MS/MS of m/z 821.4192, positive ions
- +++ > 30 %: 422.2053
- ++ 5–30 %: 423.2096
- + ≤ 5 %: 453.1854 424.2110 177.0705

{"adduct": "[2M+Na]+", "formula": "C22H29N3O4", "fragments": "422.2053 C22H29N3NaO4+", "instrument": "Bruker timsTOF Pro 2", "collision_energy": "40 eV", "ccs": "265.4"}
